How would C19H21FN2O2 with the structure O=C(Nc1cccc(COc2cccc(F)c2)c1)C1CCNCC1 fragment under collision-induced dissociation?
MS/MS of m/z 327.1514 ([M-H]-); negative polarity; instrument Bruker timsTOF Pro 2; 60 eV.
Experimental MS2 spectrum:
108.045 7
111.026 100
132.047 5
133.043 3
194.061 3
195.064 3
216.123 5
216.127 7
